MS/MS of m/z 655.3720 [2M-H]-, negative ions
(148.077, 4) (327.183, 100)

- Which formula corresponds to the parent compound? C18H24N4O2
- For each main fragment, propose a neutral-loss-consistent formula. 327.183 C18H23N4O2-; 148.077 C9H10NO-
- What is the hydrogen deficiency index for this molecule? 9
- SMILES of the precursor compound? Cc1nn(C)c(C)c1CCNC(=O)N1CCc2ccc(O)cc2C1
- MS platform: Bruker timsTOF Pro 2
- Collision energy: 40 eV
- CCS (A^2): 246.4
